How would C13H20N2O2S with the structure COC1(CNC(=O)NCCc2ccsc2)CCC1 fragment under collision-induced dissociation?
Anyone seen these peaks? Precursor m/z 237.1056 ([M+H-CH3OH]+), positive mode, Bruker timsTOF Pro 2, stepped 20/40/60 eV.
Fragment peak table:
mz:67.055 int:5, mz:77.040 int:5, mz:84.081 int:83, mz:111.027 int:98, mz:128.053 int:27, mz:154.033 int:4, mz:237.106 int:100.
